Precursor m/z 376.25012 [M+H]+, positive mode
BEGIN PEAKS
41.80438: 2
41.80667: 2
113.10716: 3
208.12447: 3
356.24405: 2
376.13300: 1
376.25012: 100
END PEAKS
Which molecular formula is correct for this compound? C20H30FN5O. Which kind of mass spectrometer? Orbitrap ID-X. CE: NCE 20%.
